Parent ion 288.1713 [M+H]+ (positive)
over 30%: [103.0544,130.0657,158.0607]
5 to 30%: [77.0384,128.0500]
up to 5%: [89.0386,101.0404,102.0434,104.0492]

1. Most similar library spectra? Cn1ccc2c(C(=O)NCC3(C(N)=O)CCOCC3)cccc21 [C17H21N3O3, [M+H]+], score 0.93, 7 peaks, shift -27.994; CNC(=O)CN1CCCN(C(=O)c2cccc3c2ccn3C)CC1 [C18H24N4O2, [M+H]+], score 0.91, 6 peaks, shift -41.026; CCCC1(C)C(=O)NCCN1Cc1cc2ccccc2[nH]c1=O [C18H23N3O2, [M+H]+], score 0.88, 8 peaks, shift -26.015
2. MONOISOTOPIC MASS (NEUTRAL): 287.1634
3. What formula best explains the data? C16H21N3O2
4. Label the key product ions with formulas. 158.0607 C10H8NO+, 130.0657 C9H8N+, 77.0384 C6H5+
5. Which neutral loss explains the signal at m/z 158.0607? C6H14N2O
6. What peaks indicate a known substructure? 130.0657 = indolylmethyl (quinolinium), 77.0384 = phenyl
7. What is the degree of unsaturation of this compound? 8
8. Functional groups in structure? amide, benzene ring, indole
9. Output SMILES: Cc1[nH]c2ccccc2c1C(=O)NCC(=O)NC(C)(C)C
10. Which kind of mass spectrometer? Bruker timsTOF Pro 2
11. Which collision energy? 60 eV
12. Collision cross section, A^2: 174.2
